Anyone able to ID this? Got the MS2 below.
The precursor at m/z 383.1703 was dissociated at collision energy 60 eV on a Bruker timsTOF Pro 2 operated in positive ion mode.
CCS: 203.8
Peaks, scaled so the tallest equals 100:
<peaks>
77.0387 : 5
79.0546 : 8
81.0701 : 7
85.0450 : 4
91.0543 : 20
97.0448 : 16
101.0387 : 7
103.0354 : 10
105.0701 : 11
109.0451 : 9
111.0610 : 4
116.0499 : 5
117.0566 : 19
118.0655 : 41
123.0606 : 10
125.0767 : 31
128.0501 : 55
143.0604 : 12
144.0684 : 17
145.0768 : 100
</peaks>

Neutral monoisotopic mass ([M+H]+): 383.1703 - 1.0073 = 382.1630 Da
Accurate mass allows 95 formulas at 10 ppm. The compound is C18H21F3N4O2 (+3.6 ppm, 9 rings plus double bonds).
Fragment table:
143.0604 C9H7N2+, loss of C9H15F3N2O2
123.0606 C8H8F+, loss of C10H14F2N4O2
118.0655 C8H8N+, loss of C10H14F3N3O2
105.0701 C8H9+, loss of C10H13F3N4O2
103.0354 C5H5F2+, loss of C13H17FN4O2
97.0448 C6H6F+, loss of C12H16F2N4O2
91.0543 C7H7+, loss of C11H15F3N4O2
Annotated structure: N-{4-[4-(hydroxymethyl)-1H-1,2,3-triazol-1-yl]phenyl}-2-[4-(trifluoromethyl)cyclohexyl]acetamide (C18H21F3N4O2), O=C(CC1CCC(C(F)(F)F)CC1)Nc1ccc(-n2cc(CO)nn2)cc1
FYI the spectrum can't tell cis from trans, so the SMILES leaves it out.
